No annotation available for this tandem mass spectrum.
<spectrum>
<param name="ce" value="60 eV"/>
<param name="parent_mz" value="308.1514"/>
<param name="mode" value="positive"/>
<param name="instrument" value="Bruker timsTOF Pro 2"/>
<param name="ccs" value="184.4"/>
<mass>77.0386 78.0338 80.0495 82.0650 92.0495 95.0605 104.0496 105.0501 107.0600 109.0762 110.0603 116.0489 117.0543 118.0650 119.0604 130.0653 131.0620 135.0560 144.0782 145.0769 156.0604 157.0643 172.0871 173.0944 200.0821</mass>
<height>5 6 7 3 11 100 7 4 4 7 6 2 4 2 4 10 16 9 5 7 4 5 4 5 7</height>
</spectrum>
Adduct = [M+H]+
Neutral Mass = 307.1433
Fragments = 200.0821 C11H10N3O+, 135.0560 C7H7N2O+, 109.0762 C6H9N2+, 95.0605 C5H7N2+, 92.0495 C6H6N+
Formula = C17H17N5O
Groups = amide, pyridine, pyrazole
Smiles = Cc1ccc(NC(=O)c2ccc(-n3nc(C)cc3C)nc2)cn1
